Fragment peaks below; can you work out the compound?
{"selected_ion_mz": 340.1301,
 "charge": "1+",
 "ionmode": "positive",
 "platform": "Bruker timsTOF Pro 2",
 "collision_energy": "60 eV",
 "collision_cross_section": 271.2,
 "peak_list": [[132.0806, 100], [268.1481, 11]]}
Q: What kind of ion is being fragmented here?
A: [M+H]+
Q: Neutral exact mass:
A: 339.1219
Q: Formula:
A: C18H17N3O4
Q: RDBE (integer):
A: 12
Q: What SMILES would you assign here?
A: N1C(=O)Cc2cc(C(C)NC(=O)c3ccc([N+](=O)[O-])cc3C)ccc21
